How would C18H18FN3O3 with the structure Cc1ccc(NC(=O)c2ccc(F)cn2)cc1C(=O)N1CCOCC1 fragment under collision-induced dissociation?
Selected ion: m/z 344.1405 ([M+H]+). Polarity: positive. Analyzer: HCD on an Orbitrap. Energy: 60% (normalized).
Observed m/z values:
strong (>30%): 114.0348 142.0297
medium (5-30%): 70.0287 96.0243 147.0603 174.0713 201.0821 202.0661 229.0770
weak (<5%): 79.0541 89.0384 107.0490 124.0193 187.0426 257.0719
